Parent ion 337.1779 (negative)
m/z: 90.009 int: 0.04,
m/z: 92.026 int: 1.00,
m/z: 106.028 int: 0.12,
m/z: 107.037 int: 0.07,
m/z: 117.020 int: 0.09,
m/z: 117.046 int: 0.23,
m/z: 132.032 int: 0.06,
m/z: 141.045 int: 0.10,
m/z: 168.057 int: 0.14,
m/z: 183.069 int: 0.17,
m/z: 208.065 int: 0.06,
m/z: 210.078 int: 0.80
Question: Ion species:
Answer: [M-H]-
Question: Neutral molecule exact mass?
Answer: 338.1855
Question: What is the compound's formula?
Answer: C18H22N6O
Question: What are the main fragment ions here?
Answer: 210.078 C11H8N5-; 132.032 C5H2N5-; 117.020 C5HN4-
Question: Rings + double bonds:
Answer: 11
Question: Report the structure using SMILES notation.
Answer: CC(C)(C)C(=O)NCCNc1ncnc2c1ncn2-c1ccccc1
Question: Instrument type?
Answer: Bruker timsTOF Pro 2
Question: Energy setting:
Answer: 60 eV
Question: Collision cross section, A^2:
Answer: 191.6
